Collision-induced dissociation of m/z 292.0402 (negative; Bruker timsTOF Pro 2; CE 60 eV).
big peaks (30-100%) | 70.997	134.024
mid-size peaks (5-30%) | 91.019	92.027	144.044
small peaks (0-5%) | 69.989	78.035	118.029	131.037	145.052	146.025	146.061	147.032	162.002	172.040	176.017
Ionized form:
[M-H]-
Neutral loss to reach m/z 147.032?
C4H5N2O2S
So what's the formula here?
C12H11N3O4S
Which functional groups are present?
carboxylic acid, amide, benzene ring
Which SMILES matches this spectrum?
Cc1nnsc1C(=O)Nc1cccc(OCC(=O)O)c1
